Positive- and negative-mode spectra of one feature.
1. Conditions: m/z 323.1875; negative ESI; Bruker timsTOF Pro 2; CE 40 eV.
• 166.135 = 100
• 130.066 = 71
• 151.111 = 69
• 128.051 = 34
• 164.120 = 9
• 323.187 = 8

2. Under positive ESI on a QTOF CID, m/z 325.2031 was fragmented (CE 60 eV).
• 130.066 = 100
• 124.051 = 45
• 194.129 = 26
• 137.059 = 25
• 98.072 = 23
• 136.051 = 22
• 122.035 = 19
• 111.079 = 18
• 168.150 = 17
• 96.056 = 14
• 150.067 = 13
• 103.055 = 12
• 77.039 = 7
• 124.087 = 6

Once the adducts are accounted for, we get 324.1948 from 323.1875 as [M-H]-; 324.1958 from 325.2031 as [M+H]+.
formula	C19H24N4O
fragments	from the [M+H]+ precursor, 194.129 C10H16N3O+, 137.059 C6H7N3O+, 130.066 C9H8N+, 124.051 C5H6N3O+, 98.072 C4H8N3+
smiles	N(C(=O)Cc1c[nH]c2ccccc12)c1cc(CCC(C)C)nn1C
